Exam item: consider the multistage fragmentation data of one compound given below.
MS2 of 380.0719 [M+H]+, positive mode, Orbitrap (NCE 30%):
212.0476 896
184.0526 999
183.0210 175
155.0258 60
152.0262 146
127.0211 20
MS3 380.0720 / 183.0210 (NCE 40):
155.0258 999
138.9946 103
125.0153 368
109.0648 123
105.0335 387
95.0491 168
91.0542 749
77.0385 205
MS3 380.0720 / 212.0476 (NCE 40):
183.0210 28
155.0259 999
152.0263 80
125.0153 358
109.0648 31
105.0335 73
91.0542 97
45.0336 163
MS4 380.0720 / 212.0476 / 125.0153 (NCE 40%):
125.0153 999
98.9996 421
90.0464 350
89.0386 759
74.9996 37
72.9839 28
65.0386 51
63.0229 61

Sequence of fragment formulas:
C18H19ClNO4S+, minus C9H11NO2S gives C9H8ClO2+
C18H19ClNO4S+, minus C8H8O2S gives C10H11ClNO2+, minus C3H5NO2 gives C7H6Cl+
FORMULA: C18H18ClNO4S
SMILES: COC(=O)C(c1ccccc1Cl)N1CCc2sc(OC(C)=O)cc2C1
NAME: vicagrel
